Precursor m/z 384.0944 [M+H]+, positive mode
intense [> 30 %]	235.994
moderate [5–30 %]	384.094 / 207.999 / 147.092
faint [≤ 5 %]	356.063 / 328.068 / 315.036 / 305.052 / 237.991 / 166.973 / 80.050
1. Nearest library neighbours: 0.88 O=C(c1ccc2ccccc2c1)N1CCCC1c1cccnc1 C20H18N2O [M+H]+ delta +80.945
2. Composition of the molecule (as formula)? C20H18ClN3OS
3. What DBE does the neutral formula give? 13
4. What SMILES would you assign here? Cc1nc(-c2cccc(Cl)c2)sc1C(=O)N1CCCC1c1ccncc1
5. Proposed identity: 4-{1-[2-(3-chlorophenyl)-4-methyl-1,3-thiazole-5-carbonyl]pyrrolidin-2-yl}pyridine
6. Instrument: Bruker timsTOF Pro 2
7. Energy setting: 40 eV
8. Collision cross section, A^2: 203.0
